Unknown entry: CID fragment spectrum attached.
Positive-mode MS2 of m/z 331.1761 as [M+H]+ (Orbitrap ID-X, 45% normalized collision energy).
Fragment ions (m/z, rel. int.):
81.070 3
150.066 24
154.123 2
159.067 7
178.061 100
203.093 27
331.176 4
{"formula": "C17H22N4O3", "smiles": "Cn1cnc2c(C(=O)N3CCOCC4(CCOCC4)C3)ccnc21"}
